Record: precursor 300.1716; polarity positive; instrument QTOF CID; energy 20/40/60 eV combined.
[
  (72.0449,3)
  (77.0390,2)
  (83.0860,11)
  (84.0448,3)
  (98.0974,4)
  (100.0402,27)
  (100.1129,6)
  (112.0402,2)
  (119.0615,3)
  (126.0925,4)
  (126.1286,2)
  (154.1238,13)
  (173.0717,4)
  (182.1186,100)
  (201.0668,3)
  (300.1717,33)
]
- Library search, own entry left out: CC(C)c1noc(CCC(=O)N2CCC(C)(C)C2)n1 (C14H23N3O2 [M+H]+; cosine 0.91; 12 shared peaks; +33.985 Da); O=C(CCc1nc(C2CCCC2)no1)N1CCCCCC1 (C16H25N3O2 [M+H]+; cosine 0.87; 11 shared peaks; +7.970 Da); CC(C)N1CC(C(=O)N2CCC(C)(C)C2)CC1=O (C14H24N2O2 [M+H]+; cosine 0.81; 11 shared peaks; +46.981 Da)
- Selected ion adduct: [M+H]+
- Exact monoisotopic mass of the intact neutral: 299.1634
- Elemental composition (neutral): C17H21N3O2
- Which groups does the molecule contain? amide; benzene ring; pyrrolidine
- Report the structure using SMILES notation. CC1(C)CCN(C(=O)CCc2nc(-c3ccccc3)no2)C1
- Known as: 1-(3,3-dimethylpyrrolidin-1-yl)-3-(3-phenyl-1,2,4-oxadiazol-5-yl)propan-1-one
